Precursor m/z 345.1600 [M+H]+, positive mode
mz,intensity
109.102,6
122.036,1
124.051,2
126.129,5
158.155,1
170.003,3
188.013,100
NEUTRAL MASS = 344.1518
CANDIDATE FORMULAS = C14H24N4O4S (+2.6 ppm), C12H26F2N4OS2 (+3.2 ppm), C13H27Cl2FN4O (-5.4 ppm), C15H25FN4S2 (+6.6 ppm), C20H19F3N2 (+7.8 ppm); 63 CHNOPSFCl formulas within 10 ppm
FORMULA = C14H24N4O4S
FRAGMENTS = 126.129 C8H16N+; 109.102 C8H13+
GROUPS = amide, methoxy, sulfonamide, pyrazole
SMILES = COCC1(CNC(=O)c2cnn(C)c2S(N)(=O)=O)CCCCC1
INSTRUMENT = Bruker timsTOF Pro 2
COLLISION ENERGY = 40 eV
CCS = 179.2
